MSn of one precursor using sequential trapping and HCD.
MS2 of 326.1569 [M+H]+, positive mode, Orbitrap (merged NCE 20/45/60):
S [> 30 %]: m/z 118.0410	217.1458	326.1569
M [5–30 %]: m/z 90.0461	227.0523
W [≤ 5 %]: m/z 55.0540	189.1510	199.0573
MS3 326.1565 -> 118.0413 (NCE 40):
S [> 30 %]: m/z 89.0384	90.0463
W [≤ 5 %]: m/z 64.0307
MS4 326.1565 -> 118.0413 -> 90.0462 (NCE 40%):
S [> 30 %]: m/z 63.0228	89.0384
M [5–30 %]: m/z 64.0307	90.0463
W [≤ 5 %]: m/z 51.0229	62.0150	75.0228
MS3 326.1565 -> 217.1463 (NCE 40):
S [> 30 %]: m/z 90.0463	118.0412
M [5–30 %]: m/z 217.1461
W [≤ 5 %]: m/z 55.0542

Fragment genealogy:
C20H24NOS+ -(C12H18NS)-> C8H6O+ -(CO)-> C7H6+
C20H24NOS+ -(C6H5S)-> C14H19NO+
{"formula": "C20H23NOS", "smiles": "c1cccc(SCc2ccc(C(=O)N3CCCCCC3)cc2)c1"}
